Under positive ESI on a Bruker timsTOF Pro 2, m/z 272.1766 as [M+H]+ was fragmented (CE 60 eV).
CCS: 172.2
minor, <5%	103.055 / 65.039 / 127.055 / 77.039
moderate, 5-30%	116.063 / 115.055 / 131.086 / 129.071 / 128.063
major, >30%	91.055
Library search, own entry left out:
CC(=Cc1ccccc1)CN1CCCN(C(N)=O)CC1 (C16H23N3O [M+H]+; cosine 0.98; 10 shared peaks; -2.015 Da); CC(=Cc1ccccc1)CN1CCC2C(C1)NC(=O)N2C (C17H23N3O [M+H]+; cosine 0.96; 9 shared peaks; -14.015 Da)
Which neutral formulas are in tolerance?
C8H23ClFN7 (+2.1 ppm), C14H26NO2P (-2.9 ppm), C16H21N3O (+3.2 ppm), C15H26ClNO (-3.6 ppm), C10H23F2N3O3 (-5.3 ppm); 9 CHNOPSFCl formulas within 10 ppm
Give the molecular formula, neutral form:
C16H21N3O
Precursor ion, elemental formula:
C16H22N3O+
Anything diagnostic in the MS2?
91.055 = benzyl/tropylium
Any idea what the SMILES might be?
CC(=Cc1ccccc1)CN1CCN2C(=O)NCC2C1
